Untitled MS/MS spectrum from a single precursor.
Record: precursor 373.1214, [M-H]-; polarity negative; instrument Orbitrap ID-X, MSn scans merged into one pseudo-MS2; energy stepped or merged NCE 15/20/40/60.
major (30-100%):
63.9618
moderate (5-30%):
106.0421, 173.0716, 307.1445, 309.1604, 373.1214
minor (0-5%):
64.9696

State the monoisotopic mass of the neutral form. 374.1300
Formula, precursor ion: C19H21N2O4S-
Peak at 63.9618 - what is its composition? O2S-
Based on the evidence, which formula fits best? C19H22N2O4S
Hydrogen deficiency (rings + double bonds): 10
Tentative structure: CCOc1ccc(CC(=O)Nc2ccc(N3CCCS3(=O)=O)cc2)cc1
